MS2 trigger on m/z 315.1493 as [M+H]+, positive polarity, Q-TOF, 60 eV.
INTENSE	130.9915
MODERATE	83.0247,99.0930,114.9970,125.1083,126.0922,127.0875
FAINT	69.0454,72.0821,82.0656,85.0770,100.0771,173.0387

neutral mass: 314.1413
fragments: 173.0387 C6H9N2O2S+; 130.9915 C3H3N2O2S+; 127.0875 C6H11N2O+; 126.0922 C7H12NO+; 125.1083 C7H13N2+; 114.9970 C3H3N2OS+; 99.0930 C5H11N2+
formula: C13H22N4O3S
groups: lactam; sulfonamide; piperazine; pyrazole
smiles: CC(C)n1cc(S(=O)(=O)N2CCN(C)C(=O)C2(C)C)cn1
